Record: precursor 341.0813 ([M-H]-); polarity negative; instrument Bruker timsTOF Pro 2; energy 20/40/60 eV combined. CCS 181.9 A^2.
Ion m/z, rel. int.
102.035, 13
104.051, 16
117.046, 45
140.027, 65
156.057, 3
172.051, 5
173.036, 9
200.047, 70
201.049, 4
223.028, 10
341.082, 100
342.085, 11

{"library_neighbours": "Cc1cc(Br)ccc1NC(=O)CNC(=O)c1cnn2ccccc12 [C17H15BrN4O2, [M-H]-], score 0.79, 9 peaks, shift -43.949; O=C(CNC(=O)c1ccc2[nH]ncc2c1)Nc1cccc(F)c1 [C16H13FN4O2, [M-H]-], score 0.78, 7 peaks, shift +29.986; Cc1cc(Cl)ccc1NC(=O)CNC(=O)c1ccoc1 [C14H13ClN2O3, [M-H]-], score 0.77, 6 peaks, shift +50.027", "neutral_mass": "342.0884", "candidate_formulas": "C17H15ClN4O2 (+0.7 ppm), C15H14N6O2S (-3.9 ppm), C14H21ClF2O3S (+5.2 ppm), C12H15FN6O3S (-7.2 ppm), C8H16F2N8OS2 (+8.5 ppm); 105 CHNOPSFCl formulas within 10 ppm", "formula": "C17H15ClN4O2", "smiles": "Cc1ccc(NC(=O)CNC(=O)c2cnn3ccccc23)c(Cl)c1"}
